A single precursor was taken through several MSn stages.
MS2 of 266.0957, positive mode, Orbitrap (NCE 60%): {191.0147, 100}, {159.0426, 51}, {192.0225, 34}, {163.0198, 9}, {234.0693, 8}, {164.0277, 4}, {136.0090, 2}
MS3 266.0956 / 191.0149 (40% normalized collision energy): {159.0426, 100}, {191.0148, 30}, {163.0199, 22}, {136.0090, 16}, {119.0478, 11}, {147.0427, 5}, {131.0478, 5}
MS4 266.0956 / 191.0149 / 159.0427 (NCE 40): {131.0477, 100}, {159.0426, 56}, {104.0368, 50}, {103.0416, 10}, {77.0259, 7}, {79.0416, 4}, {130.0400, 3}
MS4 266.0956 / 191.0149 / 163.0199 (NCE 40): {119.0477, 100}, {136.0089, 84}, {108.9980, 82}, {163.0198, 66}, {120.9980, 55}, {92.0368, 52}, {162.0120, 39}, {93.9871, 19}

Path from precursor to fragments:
C12H16N3O2S+, minus C4H11O gives C8H5N3OS+, minus S gives C8H5N3O+
C12H16N3O2S+, minus C4H11O gives C8H5N3OS+, minus CO gives C7H5N3S+
Adduct: [M+H]+
Formula: C12H15N3O2S
Class: Organoheterocyclic compounds > Benzimidazoles > 2-benzimidazolylcarbamic acid esters
Smiles: CCCSc1ccc2nc(NC(=O)OC)[nH]c2c1
Name: albendazole
